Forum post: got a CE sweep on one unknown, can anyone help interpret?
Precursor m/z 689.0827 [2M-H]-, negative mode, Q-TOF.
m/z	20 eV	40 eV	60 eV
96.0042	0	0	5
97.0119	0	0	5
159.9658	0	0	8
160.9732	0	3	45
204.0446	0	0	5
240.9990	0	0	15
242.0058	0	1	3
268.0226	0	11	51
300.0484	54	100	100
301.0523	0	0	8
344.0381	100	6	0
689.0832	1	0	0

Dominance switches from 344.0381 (C12H14N3O5S2-) to 300.0484 (C11H14N3O3S2-) across the collision energy range.
Q: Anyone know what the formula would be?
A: C12H15N3O5S2
Q: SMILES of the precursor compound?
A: COCCn1cc(NS(=O)(=O)c2cc(C(=O)O)sc2C)cn1
